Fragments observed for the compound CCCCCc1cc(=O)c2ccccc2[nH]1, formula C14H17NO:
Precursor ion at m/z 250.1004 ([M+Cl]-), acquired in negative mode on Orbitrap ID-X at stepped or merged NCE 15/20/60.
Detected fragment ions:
> 157.0524 | 17 C10H7NO-
> 158.0602 | 4 C10H8NO-
> 214.1237 | 100
